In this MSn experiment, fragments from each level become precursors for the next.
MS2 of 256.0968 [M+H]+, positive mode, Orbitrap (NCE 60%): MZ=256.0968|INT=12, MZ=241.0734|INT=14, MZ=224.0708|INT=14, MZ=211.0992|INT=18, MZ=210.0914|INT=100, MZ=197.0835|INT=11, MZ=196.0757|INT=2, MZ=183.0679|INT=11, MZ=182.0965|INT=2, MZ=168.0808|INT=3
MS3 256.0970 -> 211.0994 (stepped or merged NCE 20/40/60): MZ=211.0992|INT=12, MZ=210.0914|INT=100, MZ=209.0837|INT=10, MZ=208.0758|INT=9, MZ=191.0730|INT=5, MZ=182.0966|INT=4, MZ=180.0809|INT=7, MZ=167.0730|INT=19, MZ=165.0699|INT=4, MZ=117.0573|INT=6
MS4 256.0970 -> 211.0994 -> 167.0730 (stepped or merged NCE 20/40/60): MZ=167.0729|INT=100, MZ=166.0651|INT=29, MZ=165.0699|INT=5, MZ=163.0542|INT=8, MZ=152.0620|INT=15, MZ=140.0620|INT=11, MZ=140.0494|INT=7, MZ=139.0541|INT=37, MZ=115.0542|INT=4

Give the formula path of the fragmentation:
C15H14NO3+ -(CHO2)-> C14H13NO+ -(C2H4O)-> C12H9N+
{"formula": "C15H13NO3", "class": "Benzopyrans / 1-benzopyrans", "smiles": "CC(C(=O)O)c1ccc2c(c1)Cc1cccnc1O2", "name": "pranoprofen"}
